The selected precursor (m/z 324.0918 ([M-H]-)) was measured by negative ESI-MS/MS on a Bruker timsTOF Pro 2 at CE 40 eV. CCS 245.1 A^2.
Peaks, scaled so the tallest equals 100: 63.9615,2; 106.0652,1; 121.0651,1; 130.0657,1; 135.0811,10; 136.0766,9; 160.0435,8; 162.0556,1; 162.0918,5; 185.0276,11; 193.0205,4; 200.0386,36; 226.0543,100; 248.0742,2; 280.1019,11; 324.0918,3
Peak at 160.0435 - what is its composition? C6H10NO2S-
From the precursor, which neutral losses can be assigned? CO2 (carbon dioxide) to 280.1019
Give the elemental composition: C15H19NO5S
Rings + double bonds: 7
Exam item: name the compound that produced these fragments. 7-[3-(methoxymethyl)benzenesulfonyl]-7-azabicyclo[2.2.1]heptane-2-carboxylic acid
SMILES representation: COCc1cccc(S(=O)(=O)N2C3CCC2C(C(=O)O)C3)c1
